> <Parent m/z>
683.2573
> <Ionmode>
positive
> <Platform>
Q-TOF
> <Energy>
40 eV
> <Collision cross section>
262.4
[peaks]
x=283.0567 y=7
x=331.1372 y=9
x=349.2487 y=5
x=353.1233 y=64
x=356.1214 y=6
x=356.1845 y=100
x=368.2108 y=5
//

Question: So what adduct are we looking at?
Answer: [2M+Na]+
Question: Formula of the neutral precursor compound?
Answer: C16H18N4O4
Question: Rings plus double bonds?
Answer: 10
